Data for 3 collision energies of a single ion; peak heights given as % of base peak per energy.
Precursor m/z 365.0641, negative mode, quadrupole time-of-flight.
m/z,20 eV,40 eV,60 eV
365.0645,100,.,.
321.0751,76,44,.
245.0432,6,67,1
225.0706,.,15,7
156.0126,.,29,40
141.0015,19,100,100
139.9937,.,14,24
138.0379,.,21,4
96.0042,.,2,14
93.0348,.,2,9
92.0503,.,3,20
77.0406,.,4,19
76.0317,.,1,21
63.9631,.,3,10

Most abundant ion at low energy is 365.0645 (C16H17N2O4S2-); at high energy it is 141.0015 (C6H5O2S-).
Adduct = [M-H]-
Fragments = 321.0751 C15H17N2O2S2-; 245.0432 C9H13N2O2S2-; 225.0706 C10H13N2O2S-; 156.0126 C6H6NO2S-; 141.0015 C6H5O2S-; 139.9937 C6H4O2S-; 138.0379 C7H8NS-; 96.0042 C5H4S-
Formula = C16H18N2O4S2
Smiles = O=C(O)c1ccc(S(=O)(=O)N2CCN(Cc3cccs3)CC2)cc1
